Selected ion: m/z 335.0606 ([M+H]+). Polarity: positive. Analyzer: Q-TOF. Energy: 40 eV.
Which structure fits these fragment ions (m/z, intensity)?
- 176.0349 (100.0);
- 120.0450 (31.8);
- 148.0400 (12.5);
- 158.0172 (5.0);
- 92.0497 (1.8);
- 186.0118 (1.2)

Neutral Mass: 334.0520
Fragments: 176.0349 C9H6NO3+; 158.0172 C7H6ClFN+
Formula: C16H12ClFN2O3
Groups: amide, benzene ring, aryl fluoride, aryl chloride
Smiles: CN(C(=O)c1cccc2c1oc(=O)n2C)c1ccc(F)c(Cl)c1
